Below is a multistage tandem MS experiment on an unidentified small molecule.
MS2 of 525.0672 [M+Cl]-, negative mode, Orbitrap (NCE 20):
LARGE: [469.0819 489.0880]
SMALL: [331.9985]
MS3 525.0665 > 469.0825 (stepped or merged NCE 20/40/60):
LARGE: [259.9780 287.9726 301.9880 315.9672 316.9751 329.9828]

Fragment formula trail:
C23H21Cl3FN4O3- -(ClFH2)-> C23H19Cl2N4O3-
- Chemical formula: C23H21Cl2FN4O3
- Identify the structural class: Diazanaphthalenes / Benzodiazines
- Predicted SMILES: C=CC(=O)N1CCC(Oc2cc3c(Nc4ccc(Cl)c(Cl)c4F)ncnc3cc2OC)CC1
- Putative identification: Poziotinib
